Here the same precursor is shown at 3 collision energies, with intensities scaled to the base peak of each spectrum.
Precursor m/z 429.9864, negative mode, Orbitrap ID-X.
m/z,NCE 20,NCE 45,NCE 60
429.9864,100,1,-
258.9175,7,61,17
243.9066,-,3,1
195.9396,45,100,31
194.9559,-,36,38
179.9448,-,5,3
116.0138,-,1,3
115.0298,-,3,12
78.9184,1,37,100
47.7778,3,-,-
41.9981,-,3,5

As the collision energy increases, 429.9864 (C18H13BrN3O3S-) gives way to 78.9184 (Br-) as the dominant ion.
adduct	[M-H]-
fragments	258.9175 C7H4BrN2O2S-; 78.9184 Br-
formula	C18H14BrN3O3S
smiles	Cc1cccc2c(CC(=O)NS(=O)(=O)c3cc(Br)cc(C#N)c3)c[nH]c12
